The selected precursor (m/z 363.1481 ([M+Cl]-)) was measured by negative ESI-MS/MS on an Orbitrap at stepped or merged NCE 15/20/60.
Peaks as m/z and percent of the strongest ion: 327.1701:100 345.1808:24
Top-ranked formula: C19H24N2O3. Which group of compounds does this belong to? Benzene and substituted derivatives / Benzoic acids and derivatives. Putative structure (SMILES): CC(CCc1ccccc1)NCC(O)c1ccc(O)c(C(N)=O)c1. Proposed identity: labetalol.
